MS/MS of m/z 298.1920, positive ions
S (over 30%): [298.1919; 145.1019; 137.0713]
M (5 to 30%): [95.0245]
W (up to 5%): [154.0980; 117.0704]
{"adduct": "[M+H]+", "formula": "C18H23N3O", "fragments": "154.0980 C7H12N3O+, 145.1019 C11H13+, 137.0713 C7H9N2O+, 95.0245 C4H3N2O+", "smiles": "CC(C)n1cc(C(=O)NCC2CCCc3ccccc32)cn1", "instrument": "Bruker timsTOF Pro 2", "collision_energy": "20 eV", "ccs": "174.0"}
